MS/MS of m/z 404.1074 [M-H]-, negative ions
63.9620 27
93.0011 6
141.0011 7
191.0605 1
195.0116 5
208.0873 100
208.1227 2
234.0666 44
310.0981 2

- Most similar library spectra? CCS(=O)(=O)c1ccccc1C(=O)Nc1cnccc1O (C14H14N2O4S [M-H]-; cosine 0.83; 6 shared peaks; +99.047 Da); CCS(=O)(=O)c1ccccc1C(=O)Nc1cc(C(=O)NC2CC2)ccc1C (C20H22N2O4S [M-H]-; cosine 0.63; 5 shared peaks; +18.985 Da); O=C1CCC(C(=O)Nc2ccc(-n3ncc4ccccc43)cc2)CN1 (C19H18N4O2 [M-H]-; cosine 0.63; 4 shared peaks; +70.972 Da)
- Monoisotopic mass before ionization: 405.1147
- Formula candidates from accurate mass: C22H19N3O3S (-0.1 ppm), C20H21F2N3S2 (+0.4 ppm), C14H18ClF6N5 (-2.0 ppm), C11H21F6N3O4S (-2.5 ppm), C14H23F3NO7P (-4.3 ppm); 85 CHNOPSFCl formulas within 5 ppm
- Best-fit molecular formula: C22H19N3O3S
- Assigned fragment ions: 234.0666 C14H8N3O-, 208.0873 C13H10N3-, 195.0116 C9H7O3S-, 141.0011 C6H5O2S-, 93.0011 C2H5O2S-, 63.9620 O2S-
- SMILES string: c1cccc(-c2nc3ccccc3[nH]2)c1NC(=O)c1ccccc1S(=O)(=O)CC
- Instrument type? Orbitrap ID-X
- Which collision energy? NCE 60
